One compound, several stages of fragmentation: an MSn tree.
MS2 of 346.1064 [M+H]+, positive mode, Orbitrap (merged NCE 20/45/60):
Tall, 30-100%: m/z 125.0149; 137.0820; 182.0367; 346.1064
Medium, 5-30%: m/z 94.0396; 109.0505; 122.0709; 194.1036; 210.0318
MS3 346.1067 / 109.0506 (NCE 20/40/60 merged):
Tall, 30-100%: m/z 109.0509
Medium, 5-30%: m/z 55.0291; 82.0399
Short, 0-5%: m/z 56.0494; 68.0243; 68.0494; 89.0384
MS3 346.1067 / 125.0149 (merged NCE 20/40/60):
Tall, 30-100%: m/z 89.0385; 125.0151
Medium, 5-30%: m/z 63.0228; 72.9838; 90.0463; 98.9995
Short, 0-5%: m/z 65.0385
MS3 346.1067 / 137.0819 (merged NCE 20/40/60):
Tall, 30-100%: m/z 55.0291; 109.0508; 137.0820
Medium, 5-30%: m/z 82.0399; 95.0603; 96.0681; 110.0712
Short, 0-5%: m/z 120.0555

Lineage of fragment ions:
C16H17ClN5O2+, minus C12H12ClNO2 gives C4H5N4+
C16H17ClN5O2+, minus C9H11N5O2 gives C7H6Cl+
C16H17ClN5O2+, minus C10H8ClNO2 gives C6H9N4+
Composition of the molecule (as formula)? C16H16ClN5O2. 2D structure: O=C(Cc1ccccc1Cl)NCc1nc(-c2cnn(CC)c2)no1.
